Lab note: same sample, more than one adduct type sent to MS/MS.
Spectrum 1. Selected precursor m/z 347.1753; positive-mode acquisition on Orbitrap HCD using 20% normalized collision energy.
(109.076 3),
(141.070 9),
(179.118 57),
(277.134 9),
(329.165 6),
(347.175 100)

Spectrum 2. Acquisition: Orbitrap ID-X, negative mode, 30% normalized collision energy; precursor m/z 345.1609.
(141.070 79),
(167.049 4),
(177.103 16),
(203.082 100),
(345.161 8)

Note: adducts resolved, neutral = 346.1680 from 347.1753 as [M+H]+, 346.1682 from 345.1609 as [M-H]-.
1. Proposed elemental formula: C22H22N2O2
2. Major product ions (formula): from the [M-H]- precursor, 203.082 C11H11N2O2-, 177.103 C10H13N2O-, 167.049 C12H7O-, 141.070 C11H9-
3. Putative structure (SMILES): CC(C)C(=O)Nc1cccc(NC(=O)Cc2cccc3ccccc23)c1
